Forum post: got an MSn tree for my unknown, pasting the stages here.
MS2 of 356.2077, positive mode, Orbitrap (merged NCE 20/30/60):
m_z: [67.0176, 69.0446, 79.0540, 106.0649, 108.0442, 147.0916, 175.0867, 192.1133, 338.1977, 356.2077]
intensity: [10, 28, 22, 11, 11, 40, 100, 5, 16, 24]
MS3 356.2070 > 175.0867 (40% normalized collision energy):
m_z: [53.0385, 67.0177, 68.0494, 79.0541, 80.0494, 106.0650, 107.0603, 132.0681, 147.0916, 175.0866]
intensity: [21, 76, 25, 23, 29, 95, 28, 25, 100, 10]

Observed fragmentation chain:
C19H26N5O2+ -(C9H15N3O)-> C10H11N2O+
adduct: [M+H]+
formula: C19H25N5O2
smiles: Cc1nc(C2CC2)nc(C)c1C(=O)NC1CC(Cn2cccn2)CC1O
